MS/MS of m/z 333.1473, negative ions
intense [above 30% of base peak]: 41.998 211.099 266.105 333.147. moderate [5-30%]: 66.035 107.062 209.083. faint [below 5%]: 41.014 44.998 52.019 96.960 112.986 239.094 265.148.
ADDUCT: [M-H]-
FORMULA: C18H18N6O
FRAGMENTS: 211.099 C12H11N4-, 209.083 C12H9N4-, 107.062 C6H7N2-
GROUPS: pyridine, pyrimidine
SMILES: c1cncc(-c2nc3c(c(NCc4nc(C5CC5)no4)n2)CCC3)c1
INSTRUMENT: Orbitrap ID-X, MSn scans merged into one pseudo-MS2
COLLISION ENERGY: merged NCE 20/30/40/60
